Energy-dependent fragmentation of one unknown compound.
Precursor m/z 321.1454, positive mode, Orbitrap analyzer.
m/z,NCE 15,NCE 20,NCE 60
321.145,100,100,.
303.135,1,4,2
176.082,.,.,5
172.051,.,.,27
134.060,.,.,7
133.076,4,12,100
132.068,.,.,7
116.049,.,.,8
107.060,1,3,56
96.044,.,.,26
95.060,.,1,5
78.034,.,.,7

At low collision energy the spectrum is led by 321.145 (C17H17N6O+); at high energy, 133.076 (C8H9N2+) takes over.
adduct	[M+H]+
formula	C17H16N6O
smiles	O=C(NC1CN(c2ccccn2)C1)c1cnn(-c2ccccc2)n1
